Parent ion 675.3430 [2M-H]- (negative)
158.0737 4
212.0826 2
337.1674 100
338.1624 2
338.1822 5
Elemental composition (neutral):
C19H22N4O2
Structure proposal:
c1cc(-c2cccc(NC(=O)C3CC(=O)N(C4CCCC4)C3)c2)[nH]n1
Which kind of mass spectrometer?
Bruker timsTOF Pro 2
Energy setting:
20/40/60 eV combined
Collision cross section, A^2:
262.6
